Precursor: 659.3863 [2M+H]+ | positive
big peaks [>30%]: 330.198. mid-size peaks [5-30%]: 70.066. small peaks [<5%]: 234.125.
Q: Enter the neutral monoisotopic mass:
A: 329.1903
Q: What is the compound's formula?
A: C19H24FN3O
Q: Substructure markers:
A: 70.066 = pyrrolinium (proline/pyrrolidine immonium)
Q: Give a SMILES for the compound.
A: Cc1n[nH]c(C)c1C1CCCN1C(=O)CC(C)c1ccc(F)cc1
Q: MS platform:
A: Bruker timsTOF Pro 2
Q: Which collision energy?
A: 20/40/60 eV combined
Q: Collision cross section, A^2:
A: 244.9
